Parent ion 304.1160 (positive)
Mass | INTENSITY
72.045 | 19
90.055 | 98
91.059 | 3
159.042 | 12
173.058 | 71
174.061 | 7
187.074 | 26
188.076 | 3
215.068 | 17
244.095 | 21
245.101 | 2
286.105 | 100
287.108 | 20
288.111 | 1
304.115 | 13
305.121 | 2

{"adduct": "[M+H]+", "formula": "C14H16F3NO3", "groups": "carboxylic acid, amide, benzene ring, trifluoromethyl", "smiles": "C(C)(CC(=O)NCCC(=O)O)c1ccc(C(F)(F)F)cc1", "instrument": "Bruker timsTOF Pro 2", "collision_energy": "20 eV", "ccs": "162.3"}
